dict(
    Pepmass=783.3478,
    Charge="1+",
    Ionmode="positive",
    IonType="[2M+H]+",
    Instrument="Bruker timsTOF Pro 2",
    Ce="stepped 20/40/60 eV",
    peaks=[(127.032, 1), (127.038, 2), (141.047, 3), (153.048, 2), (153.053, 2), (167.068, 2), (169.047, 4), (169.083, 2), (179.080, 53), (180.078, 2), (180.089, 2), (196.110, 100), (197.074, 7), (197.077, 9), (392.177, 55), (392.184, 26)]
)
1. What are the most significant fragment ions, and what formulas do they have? 197.077 C11H11F2O+, 179.080 C9H11N2O2+
2. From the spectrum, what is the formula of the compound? C20H23F2N3O3
3. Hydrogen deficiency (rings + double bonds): 10
4. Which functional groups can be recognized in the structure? amide; benzene ring; pyrazole; aryl fluoride
5. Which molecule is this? rac-(5R,7S)-N-[4-(2,4-difluorophenyl)oxan-4-yl]-5,7-dimethyl-1H,4H,5H,7H-pyrano[3,4-c]pyrazole-3-carboxamide
6. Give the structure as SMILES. CC1Cc2c(C(=O)NC3(c4ccc(F)cc4F)CCOCC3)n[nH]c2C(C)O1
